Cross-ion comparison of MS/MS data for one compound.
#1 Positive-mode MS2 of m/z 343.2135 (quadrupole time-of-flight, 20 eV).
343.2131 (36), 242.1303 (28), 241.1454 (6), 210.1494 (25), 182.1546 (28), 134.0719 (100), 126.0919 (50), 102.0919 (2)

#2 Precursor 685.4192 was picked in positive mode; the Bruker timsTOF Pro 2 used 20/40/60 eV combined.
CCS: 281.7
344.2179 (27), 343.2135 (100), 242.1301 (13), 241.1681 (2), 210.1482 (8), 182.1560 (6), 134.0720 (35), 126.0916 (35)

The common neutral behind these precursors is 342.2062 from 343.2135 as [M+H]+, 342.2060 from 685.4192 as [2M+H]+.
- Give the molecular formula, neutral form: C19H26N4O2
- Annotate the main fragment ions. from the [2M+H]+ precursor, 343.2135 C19H27N4O2+, 242.1301 C14H16N3O+, 210.1482 C12H20NO2+, 134.0720 C7H8N3+, 126.0916 C7H12NO+
- What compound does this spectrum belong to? 4-(2,2-dimethylpropanamido)-N-(2H-indazol-6-yl)cyclohexane-1-carboxamide
- SMILES: CC(C)(C)C(=O)NC1CCC(C(=O)Nc2ccc3c[nH]nc3c2)CC1
